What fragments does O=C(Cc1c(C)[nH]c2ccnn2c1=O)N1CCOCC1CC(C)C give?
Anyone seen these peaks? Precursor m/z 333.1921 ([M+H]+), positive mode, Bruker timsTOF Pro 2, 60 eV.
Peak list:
(77.0387,26) | (79.0547,19) "C6H7+" | (106.0654,23) "C7H8N+" | (108.0558,12) "C5H6N3+" | (118.0292,3) | (133.0526,10) | (134.0603,46) "C8H8NO+" | (162.0666,100) "C8H8N3O+".
